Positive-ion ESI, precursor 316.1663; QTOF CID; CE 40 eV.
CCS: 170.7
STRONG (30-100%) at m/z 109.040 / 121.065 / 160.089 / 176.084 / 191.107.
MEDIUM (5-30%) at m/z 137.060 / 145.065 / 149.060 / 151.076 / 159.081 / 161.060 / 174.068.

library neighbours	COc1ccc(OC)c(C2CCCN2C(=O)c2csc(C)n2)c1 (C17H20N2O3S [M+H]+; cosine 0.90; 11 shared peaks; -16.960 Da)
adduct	[M+H]+
formula	C17H21N3O3
fragments	191.107 C12H15O2+; 176.084 C9H10N3O+; 161.060 C10H9O2+; 160.089 C9H10N3+; 159.081 C11H11O+; 137.060 C8H9O2+; 121.065 C8H9O+; 109.040 C5H5N2O+
rdbe	9
smiles	COc1ccc(C2CCCN2c2nc(C3CC3)no2)c(OC)c1
